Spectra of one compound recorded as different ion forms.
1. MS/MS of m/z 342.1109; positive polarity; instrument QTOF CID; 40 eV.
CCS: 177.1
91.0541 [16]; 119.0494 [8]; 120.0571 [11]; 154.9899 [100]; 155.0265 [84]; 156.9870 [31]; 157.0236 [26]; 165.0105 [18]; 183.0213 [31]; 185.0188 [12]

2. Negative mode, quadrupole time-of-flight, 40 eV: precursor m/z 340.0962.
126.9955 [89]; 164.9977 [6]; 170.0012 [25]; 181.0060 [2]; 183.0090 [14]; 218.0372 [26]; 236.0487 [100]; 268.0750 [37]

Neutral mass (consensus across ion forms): 341.1036 from 342.1109 as [M+H]+; 341.1035 from 340.0962 as [M-H]-
- What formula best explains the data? C16H20ClNO5
- Top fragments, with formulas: from the [M-H]- precursor, 268.0750 C13H15ClNO3-; 236.0487 C12H11ClNO2-; 218.0372 C12H9ClNO-; 170.0012 C7H5ClNO2-; 126.9955 C6H4ClO-
- Assigned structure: CCOc1cc(Cl)ccc1C(=O)N1CCC(COC)(C(=O)O)C1
